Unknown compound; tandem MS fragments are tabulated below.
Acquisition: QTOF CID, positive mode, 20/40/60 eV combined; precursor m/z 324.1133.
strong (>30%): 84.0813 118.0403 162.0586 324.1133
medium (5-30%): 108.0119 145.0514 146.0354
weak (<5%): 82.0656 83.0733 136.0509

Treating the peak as [M+H]+ leaves a neutral of 324.1133 - 1.0073 = 323.1060 Da.
56 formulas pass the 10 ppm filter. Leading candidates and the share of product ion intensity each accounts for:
C13H15ClFN7 -0.4 ppm, 100%
C13H17N5O3S +2.5 ppm, 100%
C16H13F4N3 +4.5 ppm, 100%
C14H10FN9 +5.3 ppm, 100%
C16H13F4N3 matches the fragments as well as C13H17N5O3S; still, the formula is C13H17N5O3S (+2.5 ppm, RDBE 8).
So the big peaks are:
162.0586 C6H12NO2S+, loss of C7H6N4O
146.0354 C7H4N3O+, loss of C6H14N2O2S
145.0514 C7H5N4+, loss of C6H13NO3S
118.0403 C6H4N3+, loss of C7H14N2O3S
108.0119 C2H6NO2S+, loss of C11H12N4O
84.0813 C5H10N+, loss of C8H8N4O3S; tetrahydropyridinium (piperidine type)
Annotated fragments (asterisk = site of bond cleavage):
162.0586 *C1CCCN(S(C)(=O)=O)C1
146.0354 *C(=O)c1ccc2nc[nH]c2n1
118.0403 *c1ccc2nc[nH]c2n1
84.0813 *C1CCCN(*)C1
Annotation: CS(=O)(=O)N1CCCC(NC(=O)c2ccc3nc[nH]c3n2)C1, C13H17N5O3S
